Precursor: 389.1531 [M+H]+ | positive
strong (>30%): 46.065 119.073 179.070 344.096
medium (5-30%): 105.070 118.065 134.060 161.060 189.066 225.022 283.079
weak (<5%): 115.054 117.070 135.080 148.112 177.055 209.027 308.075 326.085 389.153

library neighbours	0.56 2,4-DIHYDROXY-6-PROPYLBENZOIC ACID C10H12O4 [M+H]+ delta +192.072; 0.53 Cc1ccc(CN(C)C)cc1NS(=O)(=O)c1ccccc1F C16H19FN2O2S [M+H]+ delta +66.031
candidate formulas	C20H24N2O4S (+0.4 ppm), C23H20F4O (+2.0 ppm), C13H27ClFN4O4P (+4.1 ppm), C16H23F2N4O3P (-4.5 ppm); 66 CHNOPSFCl formulas within 5 ppm
formula	C20H24N2O4S
precursor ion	C20H25N2O4S+
groups	carboxylic acid, tertiary amine, sulfonamide, benzene ring
smiles	CN(C)C(CNS(=O)(=O)c1cc(C(=O)O)cc2c1CCC2)c1ccccc1
instrument	Orbitrap ID-X
collision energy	NCE 30
